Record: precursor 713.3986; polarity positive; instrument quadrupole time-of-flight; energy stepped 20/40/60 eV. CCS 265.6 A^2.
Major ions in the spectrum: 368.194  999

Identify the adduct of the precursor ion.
[2M+Na]+
Exact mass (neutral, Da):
345.2052
Write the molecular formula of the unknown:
C19H27N3O3
